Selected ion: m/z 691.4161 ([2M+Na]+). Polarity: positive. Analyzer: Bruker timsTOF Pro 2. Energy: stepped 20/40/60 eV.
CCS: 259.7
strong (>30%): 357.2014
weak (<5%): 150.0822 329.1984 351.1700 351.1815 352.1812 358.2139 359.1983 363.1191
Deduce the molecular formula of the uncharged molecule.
C16H26N6O2
